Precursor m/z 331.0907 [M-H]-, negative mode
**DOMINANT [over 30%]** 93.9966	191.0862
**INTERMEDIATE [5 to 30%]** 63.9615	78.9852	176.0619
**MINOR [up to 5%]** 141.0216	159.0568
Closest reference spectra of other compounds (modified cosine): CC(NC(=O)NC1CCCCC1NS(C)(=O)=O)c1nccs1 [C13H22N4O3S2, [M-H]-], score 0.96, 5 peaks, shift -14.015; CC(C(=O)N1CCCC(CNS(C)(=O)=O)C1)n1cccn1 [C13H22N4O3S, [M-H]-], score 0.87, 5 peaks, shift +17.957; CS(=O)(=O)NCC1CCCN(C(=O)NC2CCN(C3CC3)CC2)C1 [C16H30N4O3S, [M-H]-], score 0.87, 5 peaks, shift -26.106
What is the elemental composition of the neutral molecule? C12H20N4O3S2
Identify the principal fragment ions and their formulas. 191.0862 C7H15N2O2S-; 176.0619 C6H12N2O2S-; 93.9966 CH4NO2S-; 78.9852 CH3O2S-; 63.9615 O2S-
Which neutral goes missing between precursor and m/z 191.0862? C5H4N2OS
Inferred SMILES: CS(=O)(=O)NC1CCCCC1NC(=O)NCc1nccs1
Which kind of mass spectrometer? Bruker timsTOF Pro 2
CE: 60 eV
CCS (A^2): 184.3
